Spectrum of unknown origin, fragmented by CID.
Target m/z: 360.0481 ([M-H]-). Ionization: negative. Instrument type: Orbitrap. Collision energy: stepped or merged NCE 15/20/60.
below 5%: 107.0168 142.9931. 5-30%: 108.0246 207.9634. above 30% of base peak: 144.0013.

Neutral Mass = 361.0551
Formula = C15H17ClFNO4S
Smiles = CCOC(=O)C1=CCCCC1S(=O)(=O)Nc1ccc(F)cc1Cl
